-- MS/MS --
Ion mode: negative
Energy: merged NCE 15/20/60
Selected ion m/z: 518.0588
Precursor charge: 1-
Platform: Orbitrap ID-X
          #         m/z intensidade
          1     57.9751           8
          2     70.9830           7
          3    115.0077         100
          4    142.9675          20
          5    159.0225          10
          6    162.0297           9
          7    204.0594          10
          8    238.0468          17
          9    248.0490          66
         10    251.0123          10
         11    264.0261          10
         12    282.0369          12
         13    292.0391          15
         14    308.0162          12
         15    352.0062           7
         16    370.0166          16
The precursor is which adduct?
[M-H]-
Elemental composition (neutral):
C16H21N7O7S3
Structural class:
Beta lactams
Q: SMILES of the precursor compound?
COC1(NC(=O)CSCC(N)C(=O)O)C(=O)N2C(C(=O)O)=C(CSc3nnnn3C)CSC21
What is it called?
Cefminox
